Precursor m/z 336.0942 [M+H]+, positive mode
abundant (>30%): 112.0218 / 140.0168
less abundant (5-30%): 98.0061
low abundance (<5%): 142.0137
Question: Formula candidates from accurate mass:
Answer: C10H22FNO6S2 (-1.0 ppm), C16H18ClN3OS (+3.0 ppm), C11H18ClF4N3S (+6.9 ppm); 82 CHNOPSFCl formulas within 10 ppm
Question: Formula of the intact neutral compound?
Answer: C16H18ClN3OS
Question: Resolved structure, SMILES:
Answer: O=C(CCc1nccs1)N1CCN(c2ccc(Cl)cc2)CC1
Question: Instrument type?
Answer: Bruker timsTOF Pro 2
Question: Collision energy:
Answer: 40 eV
Question: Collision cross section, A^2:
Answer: 182.4
